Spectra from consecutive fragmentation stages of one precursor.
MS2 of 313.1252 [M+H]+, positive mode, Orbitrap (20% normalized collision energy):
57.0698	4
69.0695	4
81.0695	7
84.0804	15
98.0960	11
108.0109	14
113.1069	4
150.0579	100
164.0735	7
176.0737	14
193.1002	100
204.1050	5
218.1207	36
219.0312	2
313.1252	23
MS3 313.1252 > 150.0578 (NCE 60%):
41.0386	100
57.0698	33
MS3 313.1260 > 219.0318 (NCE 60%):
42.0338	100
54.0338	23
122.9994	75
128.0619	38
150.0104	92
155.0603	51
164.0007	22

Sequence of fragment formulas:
C11H25N2O4S2+ -(C6H13NO2S)-> C5H12NO2S+
1. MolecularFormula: C11H24N2O4S2
2. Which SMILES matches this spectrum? CCCCS(=O)(=O)N1CCCCC1CNS(C)(=O)=O
